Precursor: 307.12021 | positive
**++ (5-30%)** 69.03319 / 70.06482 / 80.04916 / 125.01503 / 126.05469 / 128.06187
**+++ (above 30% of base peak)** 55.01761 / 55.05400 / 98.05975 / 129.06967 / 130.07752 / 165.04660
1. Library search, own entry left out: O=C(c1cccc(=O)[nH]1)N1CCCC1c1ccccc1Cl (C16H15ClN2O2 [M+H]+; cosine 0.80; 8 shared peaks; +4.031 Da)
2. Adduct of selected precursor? [M+H]+
3. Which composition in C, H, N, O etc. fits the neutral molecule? C16H19ClN2O2
4. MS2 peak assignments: 165.04660 C10H10Cl+; 130.07752 C10H10+; 129.06967 C10H9+; 125.01503 C7H6Cl+; 98.05975 C5H8NO+; 70.06482 C4H8N+; 55.05400 C4H7+; 55.01761 C3H3O+
5. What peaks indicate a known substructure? 125.01503 = chlorobenzyl, 70.06482 = pyrrolinium (proline/pyrrolidine immonium)
6. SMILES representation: O=C1CC(C(=O)N2CCCC2c2ccc(Cl)cc2)CCN1
7. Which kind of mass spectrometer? Orbitrap ID-X
8. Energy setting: 60% (normalized)
